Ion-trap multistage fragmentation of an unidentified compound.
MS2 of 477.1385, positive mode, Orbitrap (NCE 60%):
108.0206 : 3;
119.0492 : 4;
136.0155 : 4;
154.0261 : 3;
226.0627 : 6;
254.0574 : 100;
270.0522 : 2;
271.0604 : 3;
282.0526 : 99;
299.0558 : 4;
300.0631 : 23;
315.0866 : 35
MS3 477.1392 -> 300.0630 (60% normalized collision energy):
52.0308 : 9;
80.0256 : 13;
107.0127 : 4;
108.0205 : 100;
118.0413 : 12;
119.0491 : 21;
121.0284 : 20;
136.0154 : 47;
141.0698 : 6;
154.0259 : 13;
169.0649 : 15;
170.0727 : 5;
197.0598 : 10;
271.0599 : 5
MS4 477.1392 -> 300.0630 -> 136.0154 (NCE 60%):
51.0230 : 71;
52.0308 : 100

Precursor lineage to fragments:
C23H25O11+ -(C7H13O5)-> C16H12O6+
Question: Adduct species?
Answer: [M+H]+
Question: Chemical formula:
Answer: C23H24O11
Question: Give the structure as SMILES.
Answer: COc1cc2oc(-c3ccc(OC4OC(CO)C(O)C(O)C4O)cc3)cc(=O)c2c(O)c1OC
Question: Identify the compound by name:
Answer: Cirsimarin
Question: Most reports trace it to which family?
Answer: Asteraceae
